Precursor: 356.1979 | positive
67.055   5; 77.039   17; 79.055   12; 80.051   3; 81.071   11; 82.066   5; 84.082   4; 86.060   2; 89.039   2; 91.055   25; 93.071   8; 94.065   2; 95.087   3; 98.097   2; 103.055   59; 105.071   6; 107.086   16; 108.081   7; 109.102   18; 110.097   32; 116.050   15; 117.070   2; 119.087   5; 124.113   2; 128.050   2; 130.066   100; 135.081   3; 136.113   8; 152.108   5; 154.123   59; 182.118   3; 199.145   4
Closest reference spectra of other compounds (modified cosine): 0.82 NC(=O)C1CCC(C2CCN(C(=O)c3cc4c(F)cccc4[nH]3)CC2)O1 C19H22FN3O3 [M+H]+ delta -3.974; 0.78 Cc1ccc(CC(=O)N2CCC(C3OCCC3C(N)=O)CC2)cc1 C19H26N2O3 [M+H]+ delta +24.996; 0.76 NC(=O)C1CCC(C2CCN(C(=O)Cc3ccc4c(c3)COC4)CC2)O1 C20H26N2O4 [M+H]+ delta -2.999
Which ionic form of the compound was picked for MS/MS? [M+H]+
Exact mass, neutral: 355.1896
Candidate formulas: C13H25N9OS (+1.0 ppm), C20H25N3O3 (+2.9 ppm), C15H31F2N3S2 (-6.0 ppm); 43 CHNOPSFCl formulas within 10 ppm
Molecular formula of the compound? C20H25N3O3
Peak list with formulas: 154.123 C9H16NO+, 130.066 C9H8N+, 103.055 C8H7+
Telltale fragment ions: 91.055 = benzyl/tropylium; 77.039 = phenyl
Any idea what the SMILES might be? N#Cc1ccc(CCC(=O)N2CCC(C3CCC(C(N)=O)O3)CC2)cc1
MS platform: Bruker timsTOF Pro 2
Collision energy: 60 eV
CCS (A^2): 179.2
